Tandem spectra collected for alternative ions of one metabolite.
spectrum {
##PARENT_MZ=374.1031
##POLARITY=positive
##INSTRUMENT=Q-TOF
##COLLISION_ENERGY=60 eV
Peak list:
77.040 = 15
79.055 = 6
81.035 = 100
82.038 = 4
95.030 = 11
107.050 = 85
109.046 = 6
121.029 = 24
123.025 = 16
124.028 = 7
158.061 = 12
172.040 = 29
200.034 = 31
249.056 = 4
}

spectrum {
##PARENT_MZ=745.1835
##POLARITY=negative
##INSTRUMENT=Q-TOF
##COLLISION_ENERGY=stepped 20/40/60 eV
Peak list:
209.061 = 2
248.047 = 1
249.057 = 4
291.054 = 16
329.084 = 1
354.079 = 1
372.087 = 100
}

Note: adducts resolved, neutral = 373.0958 from 374.1031 as [M+H]+; 373.0954 from 745.1835 as [2M-H]-.
Formula	C22H15NO5
Fragments	from the [2M-H]- precursor, 372.087 C22H14NO5-, 249.057 C16H9O3-
Smiles	O=C1c2oc3ccccc3c(=O)c2C(c2cccc(O)c2)N1Cc1ccco1
